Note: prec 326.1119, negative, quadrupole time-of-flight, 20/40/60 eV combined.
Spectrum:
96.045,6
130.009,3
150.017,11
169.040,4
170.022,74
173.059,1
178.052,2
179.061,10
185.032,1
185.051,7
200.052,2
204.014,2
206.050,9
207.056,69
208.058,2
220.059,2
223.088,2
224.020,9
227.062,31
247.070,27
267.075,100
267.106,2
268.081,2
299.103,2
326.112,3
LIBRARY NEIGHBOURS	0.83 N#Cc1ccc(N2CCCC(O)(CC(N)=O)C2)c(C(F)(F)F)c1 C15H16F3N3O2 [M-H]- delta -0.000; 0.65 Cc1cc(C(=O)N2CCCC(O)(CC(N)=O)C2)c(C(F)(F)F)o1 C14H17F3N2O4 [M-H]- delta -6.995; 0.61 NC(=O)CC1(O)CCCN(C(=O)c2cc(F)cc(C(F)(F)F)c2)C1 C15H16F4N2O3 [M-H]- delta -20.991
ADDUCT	[M-H]-
CANDIDATE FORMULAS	C20H19ClFN (+0.5 ppm), C15H16F3N3O2 (-0.9 ppm), C10H22FN5O2S2 (-2.2 ppm), C14H24Cl2FNO2 (+7.2 ppm); 51 CHNOPSFCl formulas within 10 ppm
FORMULA	C15H16F3N3O2
PRECURSOR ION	C15H15F3N3O2-
NAME	2-{1-[3-cyano-4-(trifluoromethyl)phenyl]-3-hydroxypiperidin-3-yl}acetamide
SMILES	N#Cc1cc(N2CCCC(O)(CC(N)=O)C2)ccc1C(F)(F)F
